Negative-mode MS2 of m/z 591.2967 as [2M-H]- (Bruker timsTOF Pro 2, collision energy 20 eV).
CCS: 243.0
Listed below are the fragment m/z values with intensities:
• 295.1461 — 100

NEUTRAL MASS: 296.1525
FORMULA: C18H20N2O2
FRAGMENTS: 295.1461 C18H19N2O2-
RDBE: 10
